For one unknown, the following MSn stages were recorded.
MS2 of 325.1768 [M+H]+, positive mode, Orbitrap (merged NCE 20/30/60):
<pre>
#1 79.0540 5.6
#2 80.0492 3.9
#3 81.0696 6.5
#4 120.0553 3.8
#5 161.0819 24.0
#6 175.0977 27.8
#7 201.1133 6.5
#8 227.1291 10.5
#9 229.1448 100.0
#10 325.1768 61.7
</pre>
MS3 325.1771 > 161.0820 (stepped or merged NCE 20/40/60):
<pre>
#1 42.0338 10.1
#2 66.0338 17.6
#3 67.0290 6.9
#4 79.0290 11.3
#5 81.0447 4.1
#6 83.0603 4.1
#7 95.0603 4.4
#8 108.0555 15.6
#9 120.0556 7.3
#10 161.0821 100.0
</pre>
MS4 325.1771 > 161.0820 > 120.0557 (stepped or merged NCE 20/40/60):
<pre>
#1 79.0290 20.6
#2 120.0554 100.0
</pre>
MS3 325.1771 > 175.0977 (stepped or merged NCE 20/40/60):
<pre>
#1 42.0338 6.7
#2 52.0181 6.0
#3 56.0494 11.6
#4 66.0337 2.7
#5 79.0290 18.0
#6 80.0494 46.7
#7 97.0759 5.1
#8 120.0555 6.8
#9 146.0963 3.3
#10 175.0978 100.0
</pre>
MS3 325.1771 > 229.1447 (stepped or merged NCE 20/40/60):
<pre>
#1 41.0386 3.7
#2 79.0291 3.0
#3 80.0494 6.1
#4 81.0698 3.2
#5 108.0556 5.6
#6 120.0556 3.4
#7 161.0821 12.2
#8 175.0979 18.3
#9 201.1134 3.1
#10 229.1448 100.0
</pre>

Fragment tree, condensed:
C17H21N6O+ -(C9H12N2O)-> C8H9N4+ -(C2H3N)-> C6H6N3+
C17H21N6O+ -(C8H10N2O)-> C9H11N4+
C17H21N6O+ -(C4H4N2O)-> C13H17N4+
{"formula": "C17H20N6O", "smiles": "Cc1cc(N2CCCC(COc3ncccn3)C2)n2nccc2n1"}
